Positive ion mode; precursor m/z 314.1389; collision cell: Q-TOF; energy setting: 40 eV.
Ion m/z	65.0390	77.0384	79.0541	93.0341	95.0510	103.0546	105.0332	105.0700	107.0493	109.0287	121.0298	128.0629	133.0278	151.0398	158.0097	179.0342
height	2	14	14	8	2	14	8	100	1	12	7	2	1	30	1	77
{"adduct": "[M+H]+", "candidate_formulas": "C18H19NO4 (+0.7 ppm), C12H20N5O3P (+4.0 ppm), C8H20FN7O3S (-5.2 ppm), C12H28NO2PS2 (+5.5 ppm), C9H24N5O3PS (-6.8 ppm); 37 CHNOPSFCl formulas within 10 ppm", "formula": "C18H19NO4", "smiles": "c1ccccc1CCN(C)C(=O)c1cccc(OCC(=O)O)c1", "name": "2-{3-[methyl(2-phenylethyl)carbamoyl]phenoxy}acetic acid"}
